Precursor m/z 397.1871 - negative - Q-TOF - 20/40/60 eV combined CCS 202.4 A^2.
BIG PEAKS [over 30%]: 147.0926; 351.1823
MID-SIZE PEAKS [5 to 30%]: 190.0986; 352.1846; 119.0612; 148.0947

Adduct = [M+HCOO]-
Precursor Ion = C21H25N4O4-
Neutral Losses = CH2O2 (formic acid from the adduct) to 351.1823
Formula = C20H24N4O2
Rdbe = 11
Groups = urea, pyridine
Smiles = O=C(Nc1cnc2c(c1)CCCC2)NC1CCCOC1c1ccncc1
